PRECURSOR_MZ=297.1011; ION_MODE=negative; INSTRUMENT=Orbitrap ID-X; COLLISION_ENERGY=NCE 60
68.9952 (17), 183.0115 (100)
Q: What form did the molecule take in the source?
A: [M+Cl]-
Q: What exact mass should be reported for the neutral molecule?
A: 262.1317
Q: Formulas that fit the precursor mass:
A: C14H18N2O3 (-0.2 ppm), C7H18N8OS (-2.8 ppm), C11H19FN2O4 (-4.5 ppm); 7 CHNOPSFCl formulas within 5 ppm
Q: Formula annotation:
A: C14H18N2O3
Q: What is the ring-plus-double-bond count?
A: 7
